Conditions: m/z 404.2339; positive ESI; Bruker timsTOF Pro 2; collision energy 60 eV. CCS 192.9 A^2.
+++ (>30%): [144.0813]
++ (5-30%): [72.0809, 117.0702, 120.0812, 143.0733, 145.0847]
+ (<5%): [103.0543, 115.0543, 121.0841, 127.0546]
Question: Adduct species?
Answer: [M+H]+
Question: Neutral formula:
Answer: C25H29N3O2
Question: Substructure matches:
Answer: amide, benzene ring, indole, pyrrolidine
Question: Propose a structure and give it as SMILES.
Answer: c1ccccc1CC(NC(=O)CC(C)c1c[nH]c2ccccc12)C(=O)N1CCCC1
